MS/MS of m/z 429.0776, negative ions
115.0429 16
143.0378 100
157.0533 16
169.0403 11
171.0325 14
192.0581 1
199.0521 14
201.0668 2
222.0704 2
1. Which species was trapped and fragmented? [M-H]-
2. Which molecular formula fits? C22H20Cl2N2O3
3. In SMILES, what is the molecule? O=C(NCC1(c2ccc(Cl)cc2Cl)CCOCC1)c1c[nH]c2ccccc2c1=O
4. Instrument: Bruker timsTOF Pro 2
5. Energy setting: 60 eV
6. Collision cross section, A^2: 197.8
